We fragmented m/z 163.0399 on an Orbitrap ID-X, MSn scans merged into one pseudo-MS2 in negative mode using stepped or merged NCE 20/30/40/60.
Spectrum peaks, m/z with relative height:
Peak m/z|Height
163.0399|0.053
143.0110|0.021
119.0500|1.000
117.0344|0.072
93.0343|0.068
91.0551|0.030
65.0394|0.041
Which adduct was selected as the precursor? [M-H]-. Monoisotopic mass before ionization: 164.0473. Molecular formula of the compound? C9H8O3. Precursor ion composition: C9H7O3-. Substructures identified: carboxylic acid; benzene ring. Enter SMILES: O=C(O)C1Cc2ccccc2O1.
